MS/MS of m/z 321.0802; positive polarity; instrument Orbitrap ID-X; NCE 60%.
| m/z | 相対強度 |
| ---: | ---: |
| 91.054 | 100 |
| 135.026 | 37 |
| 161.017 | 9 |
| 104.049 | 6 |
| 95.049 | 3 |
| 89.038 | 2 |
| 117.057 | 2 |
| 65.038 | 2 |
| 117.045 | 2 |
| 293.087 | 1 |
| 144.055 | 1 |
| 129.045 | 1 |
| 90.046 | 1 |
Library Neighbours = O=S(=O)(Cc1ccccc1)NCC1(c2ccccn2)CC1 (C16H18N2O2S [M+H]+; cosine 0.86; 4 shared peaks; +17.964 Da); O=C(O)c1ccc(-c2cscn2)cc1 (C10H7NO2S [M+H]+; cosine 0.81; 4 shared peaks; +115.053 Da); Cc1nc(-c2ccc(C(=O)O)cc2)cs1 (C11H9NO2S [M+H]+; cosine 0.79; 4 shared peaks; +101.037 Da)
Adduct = [M+H]+
Candidate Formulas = C7H16ClF2N6O2P (+0.1 ppm), C17H12N4OS (-0.8 ppm), C13H18Cl2F4 (+2.4 ppm), C12H12F4N4S (+3.3 ppm); 36 CHNOPSFCl formulas within 5 ppm
Formula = C17H12N4OS
Precursor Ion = C17H13N4OS+
Diagnostic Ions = 91.054 = benzyl/tropylium
Groups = benzene ring
Smiles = O=c1c(-c2ccccc2)nnc2sc(Cc3ccccc3)nn12
Name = 7-benzyl-3-phenyl-4H-[1,3,4]thiadiazolo[2,3-c][1,2,4]triazin-4-one
